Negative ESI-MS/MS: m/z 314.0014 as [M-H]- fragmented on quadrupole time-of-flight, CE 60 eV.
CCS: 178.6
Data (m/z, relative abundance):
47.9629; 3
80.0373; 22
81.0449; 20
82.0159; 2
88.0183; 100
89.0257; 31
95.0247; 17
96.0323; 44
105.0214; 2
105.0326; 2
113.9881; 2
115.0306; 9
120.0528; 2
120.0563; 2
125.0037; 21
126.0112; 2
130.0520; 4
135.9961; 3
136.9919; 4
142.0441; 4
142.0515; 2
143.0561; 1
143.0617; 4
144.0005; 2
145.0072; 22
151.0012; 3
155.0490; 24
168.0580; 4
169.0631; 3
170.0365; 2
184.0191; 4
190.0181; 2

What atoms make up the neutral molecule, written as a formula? C11H10ClN3O4S. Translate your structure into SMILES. n1(C)cnc(S(=O)(=O)Nc2ccc(C(=O)O)c(Cl)c2)c1.
